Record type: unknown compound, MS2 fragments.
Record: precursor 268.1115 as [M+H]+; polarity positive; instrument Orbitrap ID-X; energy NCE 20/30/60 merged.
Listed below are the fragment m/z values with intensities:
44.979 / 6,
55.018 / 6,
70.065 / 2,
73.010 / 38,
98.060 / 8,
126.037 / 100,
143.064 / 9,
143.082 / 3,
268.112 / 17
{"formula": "C12H17N3O2S", "smiles": "Cc1cnc(C(C)NC(=O)C2CCCC(=O)N2)s1"}
